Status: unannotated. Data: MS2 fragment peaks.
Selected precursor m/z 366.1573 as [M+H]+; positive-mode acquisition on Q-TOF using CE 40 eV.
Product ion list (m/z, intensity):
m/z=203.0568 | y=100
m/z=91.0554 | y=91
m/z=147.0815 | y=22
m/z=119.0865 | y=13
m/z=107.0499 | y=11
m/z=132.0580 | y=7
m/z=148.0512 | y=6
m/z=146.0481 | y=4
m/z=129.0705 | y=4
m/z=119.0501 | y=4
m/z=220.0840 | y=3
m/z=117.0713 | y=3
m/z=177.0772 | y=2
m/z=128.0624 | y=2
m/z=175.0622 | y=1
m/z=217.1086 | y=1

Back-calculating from [M+H]+, 366.1573 - 1.0073 yields a neutral mass of 365.1500 Da.
Formula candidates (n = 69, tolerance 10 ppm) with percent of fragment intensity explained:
C16H20FN5O4 +0.2 ppm, 100%
C19H19N5O3 +3.4 ppm, 100%
C19H19F4N3 -4.1 ppm, 100%
In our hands C19H19N5O3 and C19H19F4N3 covered the product ions equally; we went with C19H19N5O3 (+3.4 ppm, RDBE 13).
Proposed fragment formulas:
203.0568 C9H7N4O2+, loss of C10H13NO
147.0815 C10H11O+, loss of C9H9N5O2
119.0865 C9H11+, loss of C10H9N5O3
107.0499 C7H7O+, loss of C12H13N5O2
91.0554 C7H7+, loss of C12H13N5O3; benzyl/tropylium
Confirmed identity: 5-methyl-1-(6-oxo-1,6-dihydropyridazin-3-yl)-N-{[2-(prop-2-en-1-yloxy)phenyl]methyl}-1H-pyrazole-4-carboxamide, C19H19N5O3, c1cccc(OCC=C)c1CNC(=O)c1cnn(-c2ccc(=O)[nH]n2)c1C
